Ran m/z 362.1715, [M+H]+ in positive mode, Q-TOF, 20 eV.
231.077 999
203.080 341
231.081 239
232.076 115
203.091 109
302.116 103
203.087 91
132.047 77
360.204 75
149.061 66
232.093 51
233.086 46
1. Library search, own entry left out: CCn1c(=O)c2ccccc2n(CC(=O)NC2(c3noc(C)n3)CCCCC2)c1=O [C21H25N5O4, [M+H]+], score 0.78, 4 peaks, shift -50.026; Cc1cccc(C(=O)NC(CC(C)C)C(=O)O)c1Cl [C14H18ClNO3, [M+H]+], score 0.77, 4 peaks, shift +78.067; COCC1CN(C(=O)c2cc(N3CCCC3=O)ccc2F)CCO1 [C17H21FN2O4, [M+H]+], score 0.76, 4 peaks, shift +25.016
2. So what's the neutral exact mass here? 361.1638
3. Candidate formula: C18H23N3O5
4. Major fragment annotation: 302.116 C15H16N3O4+; 231.077 C12H11N2O3+
5. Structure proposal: CCn1c(=O)c2ccccc2n(CC(=O)NCCC(=O)OC(C)C)c1=O
